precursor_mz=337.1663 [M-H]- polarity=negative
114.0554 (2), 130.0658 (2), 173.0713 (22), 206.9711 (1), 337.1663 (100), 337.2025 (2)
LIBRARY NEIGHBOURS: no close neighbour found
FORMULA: C19H22N4O2
PRECURSOR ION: C19H21N4O2-
SMILES: Cc1ccc2[nH]c(C(=O)NC3CCCc4c3cnn4CCO)cc2c1
INSTRUMENT: Orbitrap ID-X
COLLISION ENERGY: NCE 20
